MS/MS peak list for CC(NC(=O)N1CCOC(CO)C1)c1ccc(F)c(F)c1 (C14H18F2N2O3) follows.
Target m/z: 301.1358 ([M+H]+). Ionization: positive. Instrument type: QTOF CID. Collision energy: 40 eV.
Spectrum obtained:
dominant (> 30 %) at m/z 118.0866; 141.0514.
intermediate (5–30 %) at m/z 74.0608; 88.0764; 91.0551; 100.0762; 101.0391; 121.0454.
minor (≤ 5 %) at m/z 70.0658; 82.0658; 115.0358; 129.0450.
CCS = 167.5
